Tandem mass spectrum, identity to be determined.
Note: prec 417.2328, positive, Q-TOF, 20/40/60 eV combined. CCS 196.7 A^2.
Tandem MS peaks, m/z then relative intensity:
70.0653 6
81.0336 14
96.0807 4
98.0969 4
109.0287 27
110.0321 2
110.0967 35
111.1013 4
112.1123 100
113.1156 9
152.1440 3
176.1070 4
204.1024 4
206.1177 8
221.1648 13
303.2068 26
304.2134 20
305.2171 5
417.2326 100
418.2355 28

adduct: [M+H]+
formula: C22H32N4O2S
rdbe: 9
smiles: CC1CCN(CC2CCCN(C(=O)c3ccc(CSc4nccn4C)o3)C2)CC1
